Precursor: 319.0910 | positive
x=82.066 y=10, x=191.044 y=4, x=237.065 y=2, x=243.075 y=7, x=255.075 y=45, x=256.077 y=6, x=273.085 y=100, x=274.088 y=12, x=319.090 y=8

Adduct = [M+H]+
Formula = C13H13F3N2O4
Precursor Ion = C13H14F3N2O4+
Fragments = 273.085 C12H12F3N2O2+; 255.075 C12H10F3N2O+; 82.066 C5H8N+
Smiles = O1CCC(NC(=O)c2ccc(C(F)(F)F)cn2)(C(=O)O)CC1
Instrument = Bruker timsTOF Pro 2
Collision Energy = 20 eV
Ccs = 165.7
